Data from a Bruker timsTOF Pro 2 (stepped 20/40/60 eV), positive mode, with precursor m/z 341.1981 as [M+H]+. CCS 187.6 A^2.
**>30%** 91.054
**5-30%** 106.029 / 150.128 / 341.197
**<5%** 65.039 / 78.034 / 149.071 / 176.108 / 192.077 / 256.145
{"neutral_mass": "340.1899", "precursor_ion": "C19H25N4O2+", "fragments": "150.128 C10H16N+; 106.029 C6H4NO+; 91.054 C7H7+", "diagnostic_ions": "91.054 = benzyl/tropylium", "formula": "C19H24N4O2", "rdbe": "10", "groups": "amide, urea, benzene ring, pyridine", "smiles": "CC(C)N(Cc1ccccc1)C(=O)NCCNC(=O)c1cccnc1"}
